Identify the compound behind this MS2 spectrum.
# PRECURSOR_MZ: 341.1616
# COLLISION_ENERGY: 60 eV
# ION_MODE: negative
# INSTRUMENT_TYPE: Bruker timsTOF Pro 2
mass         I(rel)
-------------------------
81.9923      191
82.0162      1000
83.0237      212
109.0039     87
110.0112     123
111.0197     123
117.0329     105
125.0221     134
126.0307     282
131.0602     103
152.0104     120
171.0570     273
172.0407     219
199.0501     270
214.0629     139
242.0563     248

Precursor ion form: [M-H]-. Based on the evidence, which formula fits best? C18H22N4O3. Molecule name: 5-amino-N-benzyl-N-cyclohexyl-2,6-dioxo-1,2,3,6-tetrahydropyrimidine-4-carboxamide. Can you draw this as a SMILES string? Nc1c(C(=O)N(Cc2ccccc2)C2CCCCC2)[nH]c(=O)[nH]c1=O.
